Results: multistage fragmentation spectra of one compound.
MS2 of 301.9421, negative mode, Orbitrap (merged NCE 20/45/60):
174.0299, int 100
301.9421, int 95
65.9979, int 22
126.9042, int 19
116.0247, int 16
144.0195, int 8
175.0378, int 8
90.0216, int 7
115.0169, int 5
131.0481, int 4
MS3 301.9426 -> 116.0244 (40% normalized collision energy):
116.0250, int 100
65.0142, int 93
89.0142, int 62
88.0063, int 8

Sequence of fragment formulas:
C8H5IN3O2- -(C2H3IO2)-> C6H2N3-
Question: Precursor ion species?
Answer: [M-H]-
Question: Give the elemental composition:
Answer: C8H6IN3O2
Question: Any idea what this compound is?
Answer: METHYL 3-IODO-1H-PYRAZOLO[3,4-B]PYRIDINE-5-CARBOXYLATE
Question: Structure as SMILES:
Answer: COC(=O)c1cnc2n[nH]c(I)c2c1
